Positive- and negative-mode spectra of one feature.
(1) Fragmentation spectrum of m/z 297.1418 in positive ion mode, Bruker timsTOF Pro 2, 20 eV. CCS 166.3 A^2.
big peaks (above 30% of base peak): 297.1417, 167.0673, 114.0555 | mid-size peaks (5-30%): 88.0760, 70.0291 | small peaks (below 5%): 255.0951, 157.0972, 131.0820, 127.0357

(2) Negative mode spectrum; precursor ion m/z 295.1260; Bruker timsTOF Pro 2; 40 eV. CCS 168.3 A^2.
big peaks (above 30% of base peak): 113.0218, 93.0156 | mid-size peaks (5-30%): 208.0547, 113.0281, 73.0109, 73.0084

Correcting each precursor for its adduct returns 296.1345 from 297.1418 as [M+H]+; 296.1333 from 295.1260 as [M-H]-.
1. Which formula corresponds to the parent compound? C15H18F2N2O2
2. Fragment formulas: from the [M+H]+ precursor, 167.0673 C10H9F2+, 131.0820 C5H11N2O2+, 114.0555 C5H8NO2+, 88.0760 C4H10NO+, 70.0291 C3H4NO+
3. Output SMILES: O=C(NC(c1cc(F)ccc1F)C1CC1)N1CCOCC1
